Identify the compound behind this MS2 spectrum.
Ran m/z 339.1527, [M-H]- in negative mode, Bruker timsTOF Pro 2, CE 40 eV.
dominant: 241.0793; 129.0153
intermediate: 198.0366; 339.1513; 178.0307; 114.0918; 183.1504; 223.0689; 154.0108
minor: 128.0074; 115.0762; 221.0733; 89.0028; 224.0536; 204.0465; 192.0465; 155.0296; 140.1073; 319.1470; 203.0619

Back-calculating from [M-H]-, 339.1527 + 1.0073 yields a neutral mass of 340.1600 Da.
Taking C17H22F2N2O3 from the 44 candidates at 10 ppm (+0.4 ppm error, RDBE 7).
Explaining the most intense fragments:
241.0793 C11H11F2N2O2-, loss of C6H10O
223.0689 C11H9F2N2O-, loss of C6H12O2
183.1504 C10H19N2O-, loss of C7H2F2O2
178.0307 C9H5FNO2-, loss of C8H16FNO
154.0108 C7H2F2NO-, loss of C10H19NO2
129.0153 C6H3F2O-, loss of C11H18N2O2
114.0918 C6H12NO-, loss of C11H9F2NO2
On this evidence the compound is 1-[4-(2,4-difluoro-6-hydroxybenzoyl)piperazin-1-yl]-4-methylpentan-1-one (C17H22F2N2O3), SMILES CC(C)CCC(=O)N1CCN(C(=O)c2c(O)cc(F)cc2F)CC1.
